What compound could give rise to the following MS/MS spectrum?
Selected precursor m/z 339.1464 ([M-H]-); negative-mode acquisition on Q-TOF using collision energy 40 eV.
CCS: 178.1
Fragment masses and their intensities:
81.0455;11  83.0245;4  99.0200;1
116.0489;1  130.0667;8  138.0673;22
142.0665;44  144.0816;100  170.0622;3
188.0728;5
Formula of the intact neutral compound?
C18H20N4O3
Q: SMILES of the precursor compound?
Cc1nnc(C2COCCN2C(=O)Cc2c[nH]c3c(C)cccc23)o1
